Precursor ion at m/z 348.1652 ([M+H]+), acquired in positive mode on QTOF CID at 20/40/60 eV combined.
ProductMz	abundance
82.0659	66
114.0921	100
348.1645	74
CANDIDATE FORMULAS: C13H27F2NO5S (+0.4 ppm), C13H25ClF3N3O2 (-2.4 ppm), C14H20F3N5O2 (+2.9 ppm), C10H27Cl2N7O2 (-6.9 ppm); 50 CHNOPSFCl formulas within 10 ppm
FORMULA: C14H20F3N5O2
SMILES: COC1CC(C(=O)NCCNc2nccc(C(F)(F)F)n2)N(C)C1
